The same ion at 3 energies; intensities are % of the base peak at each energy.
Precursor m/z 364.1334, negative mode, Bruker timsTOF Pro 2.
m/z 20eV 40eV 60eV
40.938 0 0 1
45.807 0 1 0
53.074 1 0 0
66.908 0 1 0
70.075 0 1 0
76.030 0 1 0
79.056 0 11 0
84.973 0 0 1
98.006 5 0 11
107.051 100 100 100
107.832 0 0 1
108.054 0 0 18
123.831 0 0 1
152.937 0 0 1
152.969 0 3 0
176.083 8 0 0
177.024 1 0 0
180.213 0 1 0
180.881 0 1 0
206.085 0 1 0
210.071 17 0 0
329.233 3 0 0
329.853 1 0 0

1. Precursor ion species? [M+HCOO]-
2. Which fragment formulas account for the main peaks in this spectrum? 210.071 C9H12N3OS-, 107.051 C7H7O-, 98.006 C4H4NS-, 79.056 C6H7-
3. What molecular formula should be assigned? C16H21N3O2S
4. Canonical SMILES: Cc1ccc(OCC(C)NC(=O)NCc2nc(C)cs2)cc1
